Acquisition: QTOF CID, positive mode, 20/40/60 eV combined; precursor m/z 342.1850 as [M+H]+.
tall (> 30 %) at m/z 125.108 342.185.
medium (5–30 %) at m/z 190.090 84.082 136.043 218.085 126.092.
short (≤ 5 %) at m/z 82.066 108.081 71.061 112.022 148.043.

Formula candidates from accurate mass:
C16H27N3O3S (+1.2 ppm), C9H21F6N7 (+4.3 ppm), C13H25F2N3O5 (+4.4 ppm); 38 CHNOPSFCl formulas within 10 ppm
Provide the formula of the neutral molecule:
C16H27N3O3S
Determine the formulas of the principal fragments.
190.090 C8H16NO2S+, 125.108 C7H13N2+, 84.082 C5H10N+
Compound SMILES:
CCCS(=O)(=O)N1CCC(c2nc(C3CCCCC3)no2)CC1
